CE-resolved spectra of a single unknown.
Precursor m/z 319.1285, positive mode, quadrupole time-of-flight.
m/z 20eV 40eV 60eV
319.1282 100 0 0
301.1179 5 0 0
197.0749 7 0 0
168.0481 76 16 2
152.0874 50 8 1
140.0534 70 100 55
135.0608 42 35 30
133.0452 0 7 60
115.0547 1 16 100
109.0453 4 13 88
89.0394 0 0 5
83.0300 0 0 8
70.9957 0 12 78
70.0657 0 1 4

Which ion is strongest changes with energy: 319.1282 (C17H20FN2OS+) at the low end, 115.0547 (C9H7+) at the high end.
Name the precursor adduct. [M+H]+. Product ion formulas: 168.0481 C8H10NOS+, 152.0874 C9H11FN+, 140.0534 C7H10NS+, 135.0608 C9H8F+, 133.0452 C9H6F+, 115.0547 C9H7+, 109.0453 C7H6F+. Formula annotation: C17H19FN2OS. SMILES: CC(C)c1nc(CC(=O)NC2CC2c2ccc(F)cc2)cs1.
